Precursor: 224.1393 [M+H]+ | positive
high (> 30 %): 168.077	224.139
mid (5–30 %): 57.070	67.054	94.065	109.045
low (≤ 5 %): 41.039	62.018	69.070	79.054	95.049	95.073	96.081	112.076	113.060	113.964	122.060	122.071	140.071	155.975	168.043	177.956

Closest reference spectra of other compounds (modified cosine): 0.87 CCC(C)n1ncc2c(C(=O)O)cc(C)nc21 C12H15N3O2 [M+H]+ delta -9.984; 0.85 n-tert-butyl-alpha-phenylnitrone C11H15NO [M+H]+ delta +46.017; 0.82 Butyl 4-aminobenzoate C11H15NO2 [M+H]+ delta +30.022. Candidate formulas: C11H17N3O2 (-0.2 ppm), C6H18ClN7 (+3.6 ppm). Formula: C11H17N3O2. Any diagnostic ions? 57.070 = butyl cation. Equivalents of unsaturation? 5. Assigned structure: CC(C)Cn1nnc2c1CC(C(=O)O)CC2. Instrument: Orbitrap ID-X. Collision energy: NCE 30.
